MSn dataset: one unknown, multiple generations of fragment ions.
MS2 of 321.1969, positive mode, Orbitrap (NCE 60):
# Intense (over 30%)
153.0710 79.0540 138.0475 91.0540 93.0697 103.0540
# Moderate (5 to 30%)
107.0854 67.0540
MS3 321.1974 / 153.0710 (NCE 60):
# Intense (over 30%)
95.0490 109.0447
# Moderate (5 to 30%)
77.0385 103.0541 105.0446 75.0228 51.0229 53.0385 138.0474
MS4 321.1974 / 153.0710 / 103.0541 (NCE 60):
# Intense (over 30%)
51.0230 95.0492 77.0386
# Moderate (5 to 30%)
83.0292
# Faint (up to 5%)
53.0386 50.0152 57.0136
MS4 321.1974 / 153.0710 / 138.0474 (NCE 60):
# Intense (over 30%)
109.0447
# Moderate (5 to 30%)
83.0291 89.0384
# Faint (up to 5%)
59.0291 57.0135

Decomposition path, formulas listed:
C18H26FN2O2+, minus C9H16N2O gives C9H10FO+, minus CH3FO gives C8H7+
C18H26FN2O2+, minus C9H16N2O gives C9H10FO+, minus CH3 gives C8H7FO+
- Adduct: [M+H]+
- What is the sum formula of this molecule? C18H25FN2O2
- What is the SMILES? COc1ccc(F)cc1CCNC(=O)C1CC12CCC(N)CC2
